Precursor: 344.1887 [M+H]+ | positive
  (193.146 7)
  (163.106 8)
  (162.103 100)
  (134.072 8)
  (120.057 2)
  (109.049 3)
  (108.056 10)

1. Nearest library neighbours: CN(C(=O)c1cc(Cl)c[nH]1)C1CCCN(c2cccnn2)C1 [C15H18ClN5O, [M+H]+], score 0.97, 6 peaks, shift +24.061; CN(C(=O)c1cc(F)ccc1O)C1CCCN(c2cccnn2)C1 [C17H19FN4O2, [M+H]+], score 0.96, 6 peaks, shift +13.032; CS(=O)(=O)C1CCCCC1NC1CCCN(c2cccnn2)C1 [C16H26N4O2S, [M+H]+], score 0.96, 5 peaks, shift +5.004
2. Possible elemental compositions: C18H22FN5O (+1.7 ppm), C12H24F3N5O3 (-5.0 ppm), C14H28ClF2N3O2 (-7.0 ppm), C15H32ClFNO2P (-8.4 ppm), C20H25NO4 (+8.9 ppm); 36 CHNOPSFCl formulas within 10 ppm
3. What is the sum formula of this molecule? C18H22FN5O
4. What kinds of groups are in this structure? urea; benzene ring; piperidine; aryl fluoride
5. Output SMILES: C1(N(C)C(=O)NCc2cccc(F)c2)CCCN(c2cccnn2)C1
6. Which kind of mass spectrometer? Bruker timsTOF Pro 2
7. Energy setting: 40 eV
8. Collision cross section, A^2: 182.8
